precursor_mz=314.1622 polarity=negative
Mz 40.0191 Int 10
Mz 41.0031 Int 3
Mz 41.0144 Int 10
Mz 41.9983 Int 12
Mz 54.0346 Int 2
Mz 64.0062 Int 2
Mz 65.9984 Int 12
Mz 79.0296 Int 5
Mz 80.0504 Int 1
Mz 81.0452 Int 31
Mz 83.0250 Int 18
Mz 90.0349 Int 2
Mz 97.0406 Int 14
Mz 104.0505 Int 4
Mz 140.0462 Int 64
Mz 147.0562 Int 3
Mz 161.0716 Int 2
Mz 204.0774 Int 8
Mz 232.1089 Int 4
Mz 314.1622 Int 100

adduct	[M-H]-
formula	C16H21N5O2
precursor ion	C16H20N5O2-
rdbe	9
smiles	Cc1cnn(C2CC3CCC(C2)N3c2cc(=O)n(C)c(=O)[nH]2)c1
instrument	Orbitrap ID-X, MSn scans merged into one pseudo-MS2
collision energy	merged NCE 20/40/60
